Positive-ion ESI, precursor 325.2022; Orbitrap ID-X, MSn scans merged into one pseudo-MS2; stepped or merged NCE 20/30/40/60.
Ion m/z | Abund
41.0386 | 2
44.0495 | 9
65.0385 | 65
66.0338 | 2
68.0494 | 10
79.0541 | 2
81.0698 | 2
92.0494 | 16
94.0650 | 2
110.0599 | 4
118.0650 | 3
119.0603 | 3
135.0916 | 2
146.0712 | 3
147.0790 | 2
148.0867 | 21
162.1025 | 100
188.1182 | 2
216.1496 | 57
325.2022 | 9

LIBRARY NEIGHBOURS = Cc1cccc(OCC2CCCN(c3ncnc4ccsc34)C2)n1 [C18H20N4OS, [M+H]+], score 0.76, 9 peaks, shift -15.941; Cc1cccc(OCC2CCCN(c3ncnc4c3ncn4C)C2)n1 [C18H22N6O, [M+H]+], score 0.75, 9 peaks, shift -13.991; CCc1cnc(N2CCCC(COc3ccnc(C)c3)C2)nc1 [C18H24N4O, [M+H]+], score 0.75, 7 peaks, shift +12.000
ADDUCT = [M+H]+
FORMULA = C19H24N4O
GROUPS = pyridine; piperidine; pyrimidine
SMILES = Cc1cccc(OCC2CCCN(c3cc(C4CC4)ncn3)C2)n1
